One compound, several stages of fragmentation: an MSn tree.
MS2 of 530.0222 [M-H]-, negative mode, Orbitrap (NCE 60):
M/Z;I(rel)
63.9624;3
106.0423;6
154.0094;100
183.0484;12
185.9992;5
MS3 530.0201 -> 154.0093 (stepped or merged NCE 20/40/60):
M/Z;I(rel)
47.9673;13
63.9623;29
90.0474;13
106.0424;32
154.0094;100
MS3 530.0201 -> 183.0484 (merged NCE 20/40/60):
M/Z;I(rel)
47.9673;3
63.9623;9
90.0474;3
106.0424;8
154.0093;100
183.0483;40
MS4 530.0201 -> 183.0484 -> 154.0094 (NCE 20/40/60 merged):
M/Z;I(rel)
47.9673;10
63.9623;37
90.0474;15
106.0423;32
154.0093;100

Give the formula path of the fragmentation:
C23H17Cl2F3NO4S- -(C14H6Cl2F3NO2)-> C9H11O2S- -(C2H5)-> C7H6O2S-
1. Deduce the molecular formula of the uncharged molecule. C23H18Cl2F3NO4S
2. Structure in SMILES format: CCS(=O)(=O)c1ccc(CC(=O)Nc2cc(Cl)c(-c3ccccc3OC(F)(F)F)c(Cl)c2)cc1
